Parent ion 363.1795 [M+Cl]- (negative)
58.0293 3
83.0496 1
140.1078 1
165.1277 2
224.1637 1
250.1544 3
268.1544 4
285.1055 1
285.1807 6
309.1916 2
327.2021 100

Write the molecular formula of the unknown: C15H28N4O4. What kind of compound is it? Organic acids and derivatives > Carboxylic acids and derivatives > Amino acids, peptides, and analogues. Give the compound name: Peramivir. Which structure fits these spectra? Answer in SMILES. C(CC)(CC)C(NC(C)=O)C1C(N=C(N)N)CC(C(=O)O)C1O. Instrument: Orbitrap ID-X. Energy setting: 20% (normalized).
